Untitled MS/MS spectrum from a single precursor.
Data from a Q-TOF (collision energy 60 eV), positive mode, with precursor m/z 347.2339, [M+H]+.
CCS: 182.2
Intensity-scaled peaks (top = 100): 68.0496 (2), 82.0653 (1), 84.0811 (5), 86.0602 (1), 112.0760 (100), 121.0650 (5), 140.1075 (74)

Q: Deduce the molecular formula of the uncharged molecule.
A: C20H30N2O3
Q: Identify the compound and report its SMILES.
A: COc1ccc(C(C)(C)CNC(=O)C2(N3CCOCC3)CCC2)cc1
